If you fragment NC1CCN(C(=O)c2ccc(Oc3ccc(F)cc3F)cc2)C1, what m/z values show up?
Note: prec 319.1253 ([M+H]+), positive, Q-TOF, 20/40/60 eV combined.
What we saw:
pic 233.0416 intensité 100 = C13H7F2O2+, pic 177.0521 intensité 36 = C11H7F2+, pic 151.0364 intensité 24, pic 319.1262 intensité 15 = C17H17F2N2O2+, pic 157.0460 intensité 6, pic 205.0470 intensité 2 = C12H7F2O+
CCS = 177.0
